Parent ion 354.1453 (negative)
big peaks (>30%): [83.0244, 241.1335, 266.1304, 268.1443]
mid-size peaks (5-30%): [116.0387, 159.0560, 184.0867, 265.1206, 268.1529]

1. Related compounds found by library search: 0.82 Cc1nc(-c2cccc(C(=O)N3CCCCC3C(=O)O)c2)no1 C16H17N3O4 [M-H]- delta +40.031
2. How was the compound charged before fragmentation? [M-H]-
3. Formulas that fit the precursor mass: C19H21N3O4 (-1.8 ppm), C12H18FN9O3 (+2.6 ppm), C9H22ClF4N7O (+4.3 ppm), C13H27FN3O3PS (+8.7 ppm); 59 CHNOPSFCl formulas within 10 ppm
4. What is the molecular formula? C19H21N3O4
5. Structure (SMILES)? C12CCCCC1N(C(=O)c1cccc(-c3noc(C)n3)c1)C(C(=O)O)C2
6. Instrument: Bruker timsTOF Pro 2
7. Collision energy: 40 eV
8. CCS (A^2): 195.8
